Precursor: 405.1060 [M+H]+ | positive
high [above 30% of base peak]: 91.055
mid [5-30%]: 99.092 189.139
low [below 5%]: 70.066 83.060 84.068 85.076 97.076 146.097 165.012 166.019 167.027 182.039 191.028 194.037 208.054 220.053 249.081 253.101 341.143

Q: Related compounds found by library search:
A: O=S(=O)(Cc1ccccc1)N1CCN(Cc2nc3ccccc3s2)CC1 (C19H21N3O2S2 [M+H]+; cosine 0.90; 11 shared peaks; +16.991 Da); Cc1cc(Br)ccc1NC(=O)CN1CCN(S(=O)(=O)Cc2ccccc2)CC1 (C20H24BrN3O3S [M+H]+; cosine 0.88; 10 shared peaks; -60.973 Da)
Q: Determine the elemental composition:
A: C18H20N4O3S2
Q: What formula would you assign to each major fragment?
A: 253.101 C12H17N2O2S+; 167.027 C7H7N2OS+; 99.092 C5H11N2+; 97.076 C5H9N2+; 91.055 C7H7+
Q: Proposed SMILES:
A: O=c1[nH]c(CN2CCN(S(=O)(=O)Cc3ccccc3)CC2)nc2ccsc12
Q: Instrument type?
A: Bruker timsTOF Pro 2
Q: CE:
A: 40 eV
Q: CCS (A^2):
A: 190.3
